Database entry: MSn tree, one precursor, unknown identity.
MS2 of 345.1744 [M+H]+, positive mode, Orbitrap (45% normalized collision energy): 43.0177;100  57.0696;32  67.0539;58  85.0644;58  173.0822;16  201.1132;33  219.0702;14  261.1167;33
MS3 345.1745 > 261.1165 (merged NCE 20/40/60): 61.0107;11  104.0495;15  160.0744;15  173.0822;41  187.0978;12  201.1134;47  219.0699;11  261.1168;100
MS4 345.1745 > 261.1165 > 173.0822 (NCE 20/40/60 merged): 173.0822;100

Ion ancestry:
C18H25N4OS+ -(C5H8O)-> C13H17N4S+ -(C4H8S)-> C9H9N4+
Assigned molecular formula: C18H24N4OS
Can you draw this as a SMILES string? CC1CN(c2nnc(-c3ccccc3)n2CC2CCCO2)CCS1
